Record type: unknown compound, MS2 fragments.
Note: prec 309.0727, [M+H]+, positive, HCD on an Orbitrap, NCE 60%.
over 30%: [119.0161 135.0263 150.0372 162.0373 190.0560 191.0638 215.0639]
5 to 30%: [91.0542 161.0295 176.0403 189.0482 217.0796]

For [M+H]+ the neutral molecule weighs 309.0727 - 1.0073 = 308.0654.
Candidates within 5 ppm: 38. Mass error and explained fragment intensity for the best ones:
C14H16N2O2S2 +0.3 ppm, 100%
C12H10F2N6S -0.5 ppm, 96%
C9H11F3N6OS -4.2 ppm, 100%
C7H19ClFN4O2PS +5.0 ppm, 97%
Tied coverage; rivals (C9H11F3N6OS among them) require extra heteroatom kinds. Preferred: C14H16N2O2S2, +0.3 ppm, RDBE 8.
Peak-by-peak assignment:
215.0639 C12H11N2S+, loss of C2H6O2S
191.0638 C10H11N2S+, loss of C4H6O2S
190.0560 C10H10N2S+, loss of C4H7O2S
176.0403 C9H8N2S+, loss of C5H9O2S
162.0373 C9H8NS+, loss of C5H9NO2S
150.0372 C8H8NS+, loss of C6H9NO2S
119.0161 C4H7O2S+, loss of C10H10N2S
Proposed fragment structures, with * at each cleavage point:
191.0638 *N(C)c1nc(-c2ccccc2)cs1
190.0560 *N(C)c1nc(-c2ccccc2)cs1
176.0403 *N(*)c1nc(-c2ccccc2)cs1
162.0373 *c1nc(-c2ccccc2)cs1
Ontology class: Organic nitrogen compounds > Organonitrogen compounds > Amines
Answer: 3-[methyl(4-phenyl(1,3-thiazol-2-yl))amino]thiolane-1,1-dione; C14H16N2O2S2; CN(c1nc(-c2ccccc2)cs1)C1CCS(=O)(=O)C1
